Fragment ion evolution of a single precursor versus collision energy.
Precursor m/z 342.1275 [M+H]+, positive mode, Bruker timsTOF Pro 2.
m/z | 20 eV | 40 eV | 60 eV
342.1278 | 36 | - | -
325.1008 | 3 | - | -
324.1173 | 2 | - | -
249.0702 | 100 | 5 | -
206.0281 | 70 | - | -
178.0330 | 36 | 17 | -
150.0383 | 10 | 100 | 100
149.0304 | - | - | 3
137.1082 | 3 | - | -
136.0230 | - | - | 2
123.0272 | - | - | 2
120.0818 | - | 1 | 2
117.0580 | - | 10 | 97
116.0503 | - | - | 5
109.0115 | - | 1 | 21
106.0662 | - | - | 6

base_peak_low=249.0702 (C12H13N2O2S+); base_peak_high=150.0383 (C8H8NS+)
What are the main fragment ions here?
249.0702 C12H13N2O2S+, 206.0281 C10H8NO2S+, 178.0330 C9H8NOS+, 150.0383 C8H8NS+, 117.0580 C8H7N+, 109.0115 C6H5S+
What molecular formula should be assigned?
C18H19N3O2S
Annotated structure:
O=C(CN1C(=O)CSc2ccccc21)NCCNc1ccccc1
Identified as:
2-(3-oxo-3,4-dihydro-2H-1,4-benzothiazin-4-yl)-N-[2-(phenylamino)ethyl]acetamide
